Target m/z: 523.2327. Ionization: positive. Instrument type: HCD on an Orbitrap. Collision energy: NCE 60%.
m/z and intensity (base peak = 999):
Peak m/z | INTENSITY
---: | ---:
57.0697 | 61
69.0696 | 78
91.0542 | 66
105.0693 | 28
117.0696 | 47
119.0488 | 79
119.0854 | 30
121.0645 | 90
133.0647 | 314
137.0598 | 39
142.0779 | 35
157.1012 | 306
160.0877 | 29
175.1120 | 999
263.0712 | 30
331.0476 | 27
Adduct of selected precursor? [M+H]+
What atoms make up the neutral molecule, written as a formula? C30H34O8
What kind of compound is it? Benzenoids > Phenols > Benzenediols
Tentative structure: O(C)C1=C(c2cc(O)c(O)c(CC=C(C)C)c2)C(Cc2ccc(O)c(CC=C(C)C)c2)(C(=O)OC)OC1=O
